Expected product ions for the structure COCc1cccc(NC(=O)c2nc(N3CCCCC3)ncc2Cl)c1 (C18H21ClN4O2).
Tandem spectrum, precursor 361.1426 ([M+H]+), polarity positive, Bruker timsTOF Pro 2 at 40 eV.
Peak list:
<pre>
- 92.051	5
- 128.001	4
- 140.002	9
- 158.072	5
- 166.018	25
- 167.038	4
- 168.034	4
- 194.049	100
- 196.064	64
- 221.048	5
- 257.059	5
- 283.076	4
- 301.086	11
- 311.107	19
- 329.118	22
- 343.133	14
</pre>
CCS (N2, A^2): 191.7
